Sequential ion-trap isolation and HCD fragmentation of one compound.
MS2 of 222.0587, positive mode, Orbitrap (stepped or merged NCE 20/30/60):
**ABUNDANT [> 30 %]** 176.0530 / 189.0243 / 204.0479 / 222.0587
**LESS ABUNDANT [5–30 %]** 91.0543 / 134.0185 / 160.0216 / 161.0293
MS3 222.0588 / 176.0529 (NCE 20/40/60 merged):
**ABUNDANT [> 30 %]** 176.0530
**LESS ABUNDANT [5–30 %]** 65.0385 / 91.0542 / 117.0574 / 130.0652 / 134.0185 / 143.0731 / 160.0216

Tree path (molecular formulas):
C11H12NO2S+, minus CH2O2 gives C10H10NS+
Question: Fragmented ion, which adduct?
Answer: [M+H]+
Question: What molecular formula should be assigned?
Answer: C11H11NO2S
Question: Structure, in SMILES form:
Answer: Cc1ccc(C)n1-c1ccsc1C(=O)O
